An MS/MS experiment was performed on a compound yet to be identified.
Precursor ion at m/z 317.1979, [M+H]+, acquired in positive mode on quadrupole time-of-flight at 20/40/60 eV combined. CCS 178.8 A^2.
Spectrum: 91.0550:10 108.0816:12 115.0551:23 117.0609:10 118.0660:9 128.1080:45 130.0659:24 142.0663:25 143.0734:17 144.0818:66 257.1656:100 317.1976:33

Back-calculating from [M+H]+, 317.1979 - 1.0073 yields a neutral mass of 316.1906 Da.
The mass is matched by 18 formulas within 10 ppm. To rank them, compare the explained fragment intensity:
C17H24N4O2 +2.2 ppm, 97%
C8H26FN8O2P +1.9 ppm, 83%
C10H21FN10O +7.1 ppm, 57%
C12H22F2N8 -9.3 ppm, 57%
C14H25FN4O3 -1.4 ppm, 54%
In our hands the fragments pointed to C17H24N4O2: +2.2 ppm, RDBE 8.
With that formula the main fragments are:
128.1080 C7H14NO+, loss of C10H11N3O
108.0816 C7H10N+, loss of C10H15N3O2
91.0550 C7H7+, loss of C10H18N4O2; benzyl/tropylium
Fragment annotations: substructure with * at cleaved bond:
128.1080 *CN1CC(C)OC(C)C1
91.0550 *Cc1ccccc1*
Compound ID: (2R,6S)-4-({1-[2-(methoxymethyl)phenyl]-1H-1,2,3-triazol-4-yl}methyl)-2,6-dimethylmorpholine; molecular formula C17H24N4O2; SMILES COCc1ccccc1-n1cc(CN2CC(C)OC(C)C2)nn1
